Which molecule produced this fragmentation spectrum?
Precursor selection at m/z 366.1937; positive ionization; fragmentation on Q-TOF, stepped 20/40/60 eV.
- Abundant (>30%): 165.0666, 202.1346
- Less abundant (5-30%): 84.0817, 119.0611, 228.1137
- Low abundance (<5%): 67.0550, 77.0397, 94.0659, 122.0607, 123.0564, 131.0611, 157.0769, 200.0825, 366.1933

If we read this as [M+H]+, the neutral should be 366.1937 - 1.0073 = 365.1864 Da.
Formula: C20H23N5O2, +3.4 ppm, RDBE 12 (one of 39 candidates at 10 ppm).
MS2 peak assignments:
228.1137 C13H14N3O+, loss of C7H10N2O
202.1346 C12H16N3+, loss of C8H8N2O2
165.0666 C8H9N2O2+, loss of C12H15N3
119.0611 C7H7N2+, loss of C13H17N3O2
94.0659 C6H8N+, loss of C14H16N4O2
84.0817 C5H10N+, loss of C15H14N4O2; tetrahydropyridinium (piperidine type)
Fragment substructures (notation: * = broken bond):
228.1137 *C(=O)N1CCC(n2ncc3ccccc32)CC1
202.1346 *N1CCC(n2ncc3ccccc32)CC1
165.0666 *C(=O)Nc1noc2c1CCCC2
119.0611 *n1ncc2ccccc21
Assigned: 4-(1H-indazol-1-yl)-N-(4,5,6,7-tetrahydro-1,2-benzoxazol-3-yl)piperidine-1-carboxamide / C20H23N5O2 / O=C(Nc1noc2c1CCCC2)N1CCC(n2ncc3ccccc32)CC1
